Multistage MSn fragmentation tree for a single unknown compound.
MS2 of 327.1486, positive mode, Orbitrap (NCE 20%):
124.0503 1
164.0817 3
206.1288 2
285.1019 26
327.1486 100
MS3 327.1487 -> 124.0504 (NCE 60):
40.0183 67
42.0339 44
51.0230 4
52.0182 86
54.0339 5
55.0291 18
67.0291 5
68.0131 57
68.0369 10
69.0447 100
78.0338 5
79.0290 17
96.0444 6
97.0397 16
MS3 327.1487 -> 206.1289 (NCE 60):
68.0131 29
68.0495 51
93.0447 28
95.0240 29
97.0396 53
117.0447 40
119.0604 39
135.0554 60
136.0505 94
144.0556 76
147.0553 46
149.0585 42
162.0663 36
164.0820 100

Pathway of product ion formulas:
C14H23N4O3S+ -(C9H17NO2S)-> C5H6N3O+
C14H23N4O3S+ -(C3H7NO2S)-> C11H16N3O+
{"adduct": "[M+H]+", "formula": "C14H22N4O3S", "smiles": "CCCOc1nccnc1N1CCC(NS(=O)(=O)C2CC2)C1", "name": "N-[1-(3-PROPOXYPYRAZIN-2-YL)PYRROLIDIN-3-YL]CYCLOPROPANESULFONAMIDE"}
